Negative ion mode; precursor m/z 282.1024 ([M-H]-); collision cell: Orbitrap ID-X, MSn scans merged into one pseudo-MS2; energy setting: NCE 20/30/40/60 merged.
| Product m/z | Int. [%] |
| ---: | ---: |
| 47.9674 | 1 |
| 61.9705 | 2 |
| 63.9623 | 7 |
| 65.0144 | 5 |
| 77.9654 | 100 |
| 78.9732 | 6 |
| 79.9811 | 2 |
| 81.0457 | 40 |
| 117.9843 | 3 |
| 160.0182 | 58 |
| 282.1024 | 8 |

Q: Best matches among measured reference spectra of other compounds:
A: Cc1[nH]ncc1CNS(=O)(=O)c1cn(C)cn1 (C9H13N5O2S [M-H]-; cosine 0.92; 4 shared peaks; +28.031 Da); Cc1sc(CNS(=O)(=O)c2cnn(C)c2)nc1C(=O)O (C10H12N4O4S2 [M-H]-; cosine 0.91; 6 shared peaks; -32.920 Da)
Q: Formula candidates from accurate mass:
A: C9H19FN3O4P (-0.2 ppm), C11H17N5O2S (-2.2 ppm), C10H21NO6S (+2.5 ppm), C11H23ClNO3P (-2.6 ppm), C12H23Cl2NO2 (-3.2 ppm); 12 CHNOPSFCl formulas within 5 ppm
Q: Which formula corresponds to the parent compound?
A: C11H17N5O2S
Q: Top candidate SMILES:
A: Cc1c(C(C)NS(=O)(=O)c2cnn(C)c2)cnn1C
